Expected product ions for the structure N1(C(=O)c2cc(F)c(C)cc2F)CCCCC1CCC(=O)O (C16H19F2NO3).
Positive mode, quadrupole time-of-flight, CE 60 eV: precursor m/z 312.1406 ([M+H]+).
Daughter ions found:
<pre>
77.039 | 23 "C6H5+"
101.020 | 194
107.030 | 146 "C7H4F+"
127.036 | 999 "C7H5F2+"
155.031 | 562 "C8H5F2O+"
</pre>
Ion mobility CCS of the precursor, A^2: 167.2
